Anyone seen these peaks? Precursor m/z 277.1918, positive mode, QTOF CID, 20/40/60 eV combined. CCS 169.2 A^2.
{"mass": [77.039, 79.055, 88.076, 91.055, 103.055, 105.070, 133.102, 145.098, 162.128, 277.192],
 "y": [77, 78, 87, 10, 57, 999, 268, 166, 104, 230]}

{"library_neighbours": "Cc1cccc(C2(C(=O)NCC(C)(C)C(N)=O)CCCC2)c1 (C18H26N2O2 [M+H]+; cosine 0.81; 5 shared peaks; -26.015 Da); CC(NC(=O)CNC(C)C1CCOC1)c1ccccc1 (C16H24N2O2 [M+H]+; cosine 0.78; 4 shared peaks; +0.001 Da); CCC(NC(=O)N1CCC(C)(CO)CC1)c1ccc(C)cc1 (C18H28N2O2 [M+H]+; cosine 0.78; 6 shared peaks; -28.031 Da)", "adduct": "[M+H]+", "candidate_formulas": "C16H24N2O2 (+2.7 ppm), C9H21FN8O (+8.3 ppm), C13H28N2O2S (-9.5 ppm); 8 CHNOPSFCl formulas within 10 ppm", "formula": "C16H24N2O2", "smiles": "Cc1ccccc1CC(C)NCC(=O)N1CCOCC1"}
